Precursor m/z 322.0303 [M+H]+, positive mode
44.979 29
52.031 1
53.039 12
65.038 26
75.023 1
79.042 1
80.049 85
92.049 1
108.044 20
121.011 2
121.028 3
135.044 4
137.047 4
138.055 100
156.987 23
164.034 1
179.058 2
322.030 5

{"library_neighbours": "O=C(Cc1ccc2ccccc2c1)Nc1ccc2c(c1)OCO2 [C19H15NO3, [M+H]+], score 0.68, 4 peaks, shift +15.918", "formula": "C15H12ClNO3S", "fragments": "138.055 C7H8NO2+; 80.049 C5H6N+; 44.979 CHS+", "rdbe": "10", "smiles": "O=C(CSc1ccc(Cl)cc1)Nc1ccc2c(c1)OCO2", "instrument": "Orbitrap ID-X, MSn scans merged into one pseudo-MS2", "collision_energy": "stepped or merged NCE 20/30/40/60"}
